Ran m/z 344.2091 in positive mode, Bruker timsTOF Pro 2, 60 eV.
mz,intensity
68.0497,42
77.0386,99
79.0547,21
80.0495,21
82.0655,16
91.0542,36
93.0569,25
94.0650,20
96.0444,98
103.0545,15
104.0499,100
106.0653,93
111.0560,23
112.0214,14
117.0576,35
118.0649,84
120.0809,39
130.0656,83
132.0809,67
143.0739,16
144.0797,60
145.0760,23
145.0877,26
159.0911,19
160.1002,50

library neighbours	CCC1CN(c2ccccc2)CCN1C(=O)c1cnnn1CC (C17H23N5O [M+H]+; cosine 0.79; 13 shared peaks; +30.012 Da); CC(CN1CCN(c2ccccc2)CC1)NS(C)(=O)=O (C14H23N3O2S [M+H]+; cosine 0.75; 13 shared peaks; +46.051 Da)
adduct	[M+H]+
formula	C18H25N5O2
fragments	118.0649 C8H8N+, 106.0653 C7H8N+, 104.0499 C7H6N+, 96.0444 C5H6NO+, 77.0386 C6H5+
rdbe	9
smiles	CCC1CN(c2ccccc2)CCN1C(=O)c1cn(CCOC)nn1
name	2-ethyl-1-[1-(2-methoxyethyl)-1H-1,2,3-triazole-4-carbonyl]-4-phenylpiperazine
